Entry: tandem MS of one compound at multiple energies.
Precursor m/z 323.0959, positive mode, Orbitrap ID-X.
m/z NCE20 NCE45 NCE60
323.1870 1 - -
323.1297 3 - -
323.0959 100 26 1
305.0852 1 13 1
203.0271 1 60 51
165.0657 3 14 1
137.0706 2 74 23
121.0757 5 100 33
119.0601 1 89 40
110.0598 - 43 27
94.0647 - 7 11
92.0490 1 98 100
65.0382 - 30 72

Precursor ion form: [M+H]+
What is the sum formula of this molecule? C17H14N4OS
Structural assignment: O=C(Nc1nc(-c2ccccc2)cs1)c1cc(C2CC2)ncn1
